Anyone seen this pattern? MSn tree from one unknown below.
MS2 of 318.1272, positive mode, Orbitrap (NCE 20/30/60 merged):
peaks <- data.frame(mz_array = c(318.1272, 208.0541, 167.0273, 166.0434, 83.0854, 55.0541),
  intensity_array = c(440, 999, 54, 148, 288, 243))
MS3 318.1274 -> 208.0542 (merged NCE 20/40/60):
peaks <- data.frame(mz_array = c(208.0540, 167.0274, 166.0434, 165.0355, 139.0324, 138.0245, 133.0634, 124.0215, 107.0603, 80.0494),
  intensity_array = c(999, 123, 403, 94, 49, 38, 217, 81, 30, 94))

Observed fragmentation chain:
C16H20N3O2S+ -(C7H10O)-> C9H10N3OS+
Question: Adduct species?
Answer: [M+H]+
Question: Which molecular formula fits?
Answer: C16H19N3O2S
Question: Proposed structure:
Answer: CC(=O)Nc1ccc2nc(NC(=O)C3CCCCC3)sc2c1
